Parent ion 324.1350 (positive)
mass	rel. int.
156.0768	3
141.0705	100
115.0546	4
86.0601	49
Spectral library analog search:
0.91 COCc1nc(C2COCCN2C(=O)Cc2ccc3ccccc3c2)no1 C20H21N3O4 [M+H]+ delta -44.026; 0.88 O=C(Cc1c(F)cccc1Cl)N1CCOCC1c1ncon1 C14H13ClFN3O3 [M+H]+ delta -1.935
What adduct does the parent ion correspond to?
[M+H]+
Enter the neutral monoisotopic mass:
323.1270
Possible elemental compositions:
C15H18FN3O4 (-1.3 ppm), C9H19FN7O3P (+1.9 ppm), C18H17N3O3 (+2.3 ppm); 43 CHNOPSFCl formulas within 10 ppm
Which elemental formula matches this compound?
C18H17N3O3
Interpreted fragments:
141.0705 C11H9+; 86.0601 C4H8NO+
Structure, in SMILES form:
O=C(Cc1ccc2ccccc2c1)N1CCOCC1c1ncon1
Which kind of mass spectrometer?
Bruker timsTOF Pro 2
Which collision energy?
40 eV
CCS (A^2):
176.2
